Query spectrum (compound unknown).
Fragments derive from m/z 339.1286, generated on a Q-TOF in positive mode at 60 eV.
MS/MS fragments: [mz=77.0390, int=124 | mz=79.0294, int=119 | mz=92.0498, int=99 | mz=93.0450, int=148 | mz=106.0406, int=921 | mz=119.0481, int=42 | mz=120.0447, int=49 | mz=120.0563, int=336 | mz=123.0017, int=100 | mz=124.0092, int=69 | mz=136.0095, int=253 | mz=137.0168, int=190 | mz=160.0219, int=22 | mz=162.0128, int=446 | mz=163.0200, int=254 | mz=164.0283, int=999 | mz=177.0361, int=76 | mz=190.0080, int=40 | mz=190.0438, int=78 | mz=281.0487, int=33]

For [M+H]+ the neutral molecule weighs 339.1286 - 1.0073 = 338.1213.
With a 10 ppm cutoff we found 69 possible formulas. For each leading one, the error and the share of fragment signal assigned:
C15H19FN4O2S +0.1 ppm, 99%
C12H17F3N4O4 +3.4 ppm, 91%
C18H18N4OS +3.5 ppm, 100%
C10H14N10O4 +4.1 ppm, 80%
Parsimony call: C18H18N4OS (+3.5 ppm, RDBE 12) beats C15H19FN4O2S, which covers the fragments equally but needs more heteroatom kinds.
So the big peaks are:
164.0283 C7H6N3S+, loss of C11H13NO
162.0128 C7H4N3S+, loss of C11H15NO
120.0447 C7H6NO+, loss of C11H13N3S
119.0481 C8H7O+, loss of C10H12N4S
92.0498 C6H6N+, loss of C12H13N3OS
79.0294 C4H3N2+, loss of C14H16N2OS
77.0390 C6H5+, loss of C12H14N4OS; phenyl
The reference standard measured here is N-butyl-N-phenyl-2-(pyrimidin-2-yl)-1,3-thiazole-5-carboxamide, C18H18N4OS, CCCCN(C(=O)c1cnc(-c2ncccn2)s1)c1ccccc1.
